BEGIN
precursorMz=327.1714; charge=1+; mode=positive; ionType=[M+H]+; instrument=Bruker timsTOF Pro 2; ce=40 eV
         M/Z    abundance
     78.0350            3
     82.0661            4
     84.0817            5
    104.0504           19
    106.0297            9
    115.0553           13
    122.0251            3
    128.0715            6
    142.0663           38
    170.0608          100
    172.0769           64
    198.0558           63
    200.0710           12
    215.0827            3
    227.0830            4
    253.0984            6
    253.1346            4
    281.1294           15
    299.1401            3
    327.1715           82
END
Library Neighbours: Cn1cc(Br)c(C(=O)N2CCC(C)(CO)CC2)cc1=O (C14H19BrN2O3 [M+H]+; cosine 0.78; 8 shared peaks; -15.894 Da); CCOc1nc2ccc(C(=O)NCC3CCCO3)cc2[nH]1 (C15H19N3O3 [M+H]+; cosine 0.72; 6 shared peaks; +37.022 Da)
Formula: C19H22N2O3
Diagnostic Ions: 84.0817 = tetrahydropyridinium (piperidine type)
Groups: amide; benzene ring; pyridine; piperidine
Smiles: C(C)OC1CCCN(C(=O)c2ccnc(Oc3ccccc3)c2)C1
Name: 4-(3-ethoxypiperidine-1-carbonyl)-2-phenoxypyridine
